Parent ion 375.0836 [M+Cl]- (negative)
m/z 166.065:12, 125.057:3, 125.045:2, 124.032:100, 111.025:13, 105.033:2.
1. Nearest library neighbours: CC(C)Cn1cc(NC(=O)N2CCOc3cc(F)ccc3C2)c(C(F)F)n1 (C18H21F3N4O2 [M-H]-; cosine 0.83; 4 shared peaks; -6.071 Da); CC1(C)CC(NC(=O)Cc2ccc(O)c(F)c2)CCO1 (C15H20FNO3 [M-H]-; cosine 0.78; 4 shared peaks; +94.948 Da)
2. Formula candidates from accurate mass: C15H23F3OS2 (-0.1 ppm), C15H15F3N4O2 (-1.5 ppm), C10H18F6N4S (-4.2 ppm), C10H21ClF4N4S (+8.9 ppm); 78 CHNOPSFCl formulas within 10 ppm
3. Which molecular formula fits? C15H15F3N4O2
4. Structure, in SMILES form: Cn1ncc(NC(=O)N2CCOc3cccc(F)c3C2)c1C(F)F
5. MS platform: Bruker timsTOF Pro 2
6. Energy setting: 60 eV
7. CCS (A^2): 181.7
